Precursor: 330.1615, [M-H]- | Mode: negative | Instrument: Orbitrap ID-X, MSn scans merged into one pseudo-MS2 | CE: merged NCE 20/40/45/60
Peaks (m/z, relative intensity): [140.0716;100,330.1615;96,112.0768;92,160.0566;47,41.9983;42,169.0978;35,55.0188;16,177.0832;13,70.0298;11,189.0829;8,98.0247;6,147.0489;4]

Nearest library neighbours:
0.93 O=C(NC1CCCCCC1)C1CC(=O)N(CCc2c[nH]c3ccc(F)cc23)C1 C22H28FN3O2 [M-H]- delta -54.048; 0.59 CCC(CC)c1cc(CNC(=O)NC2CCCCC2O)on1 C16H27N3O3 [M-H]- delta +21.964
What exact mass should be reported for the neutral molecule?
331.1696
Formula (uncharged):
C18H22FN3O2
Major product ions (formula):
177.0832 C10H10FN2-; 169.0978 C8H13N2O2-; 160.0566 C10H7FN-; 140.0716 C7H10NO2-; 112.0768 C6H10NO-; 70.0298 C3H4NO-; 55.0188 C3H3O-; 41.9983 CNO-
Predicted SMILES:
CC(C)NC(=O)C1CC(=O)N(CCc2c[nH]c3ccc(F)cc23)C1
Name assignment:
1-[2-(5-fluoro-1H-indol-3-yl)ethyl]-5-oxo-N-(propan-2-yl)pyrrolidine-3-carboxamide
